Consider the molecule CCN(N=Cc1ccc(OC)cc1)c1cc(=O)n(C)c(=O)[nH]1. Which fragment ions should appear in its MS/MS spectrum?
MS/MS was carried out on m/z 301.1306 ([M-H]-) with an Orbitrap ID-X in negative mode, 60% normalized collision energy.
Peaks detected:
41.9979   1000; 168.0765   789; 140.0454   745; 54.0342   504; 68.0498   498; 111.0554   255; 125.0709   168; 97.0399   77
